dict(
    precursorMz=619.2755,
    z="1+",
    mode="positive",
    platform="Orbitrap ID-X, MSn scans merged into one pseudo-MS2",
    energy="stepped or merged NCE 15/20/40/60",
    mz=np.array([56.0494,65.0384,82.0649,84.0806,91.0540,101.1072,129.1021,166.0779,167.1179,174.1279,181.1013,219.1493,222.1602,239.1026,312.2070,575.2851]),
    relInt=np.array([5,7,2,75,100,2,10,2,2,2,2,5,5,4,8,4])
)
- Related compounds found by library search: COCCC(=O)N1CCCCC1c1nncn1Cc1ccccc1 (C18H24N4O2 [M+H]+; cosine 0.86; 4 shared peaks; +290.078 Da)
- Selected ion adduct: [M+H]+
- what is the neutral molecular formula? C33H38N4O8
- Substructures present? carboxylic acid, amide, carbamate, benzene ring
- Compound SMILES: O=C(CCC(NC(=O)OCc1ccccc1)C(=O)O)NCCCCC(NC(=O)OCc1ccccc1)C(=O)Nc1ccccc1
